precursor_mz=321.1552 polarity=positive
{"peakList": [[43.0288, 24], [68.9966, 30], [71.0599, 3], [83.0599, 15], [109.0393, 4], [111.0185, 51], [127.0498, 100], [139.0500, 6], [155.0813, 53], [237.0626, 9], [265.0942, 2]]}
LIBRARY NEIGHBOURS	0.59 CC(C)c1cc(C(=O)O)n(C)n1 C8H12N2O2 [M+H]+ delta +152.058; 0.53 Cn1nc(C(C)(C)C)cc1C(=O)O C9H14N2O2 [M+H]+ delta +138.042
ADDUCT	[M+H]+
CANDIDATE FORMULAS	C12H24ClF3N2O2 (+0.3 ppm), C13H22F2N4OS (-1.0 ppm), C15H20N4O4 (-1.7 ppm), C17H27Cl2F (+1.7 ppm); 15 CHNOPSFCl formulas within 5 ppm
FORMULA	C15H20N4O4
FRAGMENTS	155.0813 C7H11N2O2+; 139.0500 C6H7N2O2+; 127.0498 C5H7N2O2+; 109.0393 C5H5N2O+; 83.0599 C4H7N2+
GROUPS	ester, pyrazole, pyrimidine
SMILES	CCOC(=O)c1cnn(-c2nc(OCC)cc(OCC)n2)c1C
INSTRUMENT	Orbitrap ID-X
COLLISION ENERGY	NCE 60
